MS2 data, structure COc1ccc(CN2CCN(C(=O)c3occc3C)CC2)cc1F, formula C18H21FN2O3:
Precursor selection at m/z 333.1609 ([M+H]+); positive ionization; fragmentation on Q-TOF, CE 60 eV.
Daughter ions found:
strong (>30%): 139.0561 [C8H8FO+]
medium (5-30%): 77.0399 96.0383 [C6H5F+] 105.0345 109.0456 [C7H6F+] 124.0327 [C7H5FO+]
weak (<5%): 91.0553 95.0300 [C6H4F+]
